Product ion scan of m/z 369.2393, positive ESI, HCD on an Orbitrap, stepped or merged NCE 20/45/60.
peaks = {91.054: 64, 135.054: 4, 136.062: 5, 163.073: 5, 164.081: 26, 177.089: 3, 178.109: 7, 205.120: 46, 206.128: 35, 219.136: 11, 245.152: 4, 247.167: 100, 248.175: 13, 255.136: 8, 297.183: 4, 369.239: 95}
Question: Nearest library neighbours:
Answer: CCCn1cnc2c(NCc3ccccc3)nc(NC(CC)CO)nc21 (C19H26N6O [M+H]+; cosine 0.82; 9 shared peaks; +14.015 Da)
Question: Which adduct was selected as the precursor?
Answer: [M+H]+
Question: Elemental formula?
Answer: C20H28N6O
Question: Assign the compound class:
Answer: Imidazopyrimidines / Purines and purine derivatives
Question: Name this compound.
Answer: Aftin-4
Question: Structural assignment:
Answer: CCC(CO)Nc1nc(N(C)Cc2ccccc2)c2ncn(C(C)C)c2n1
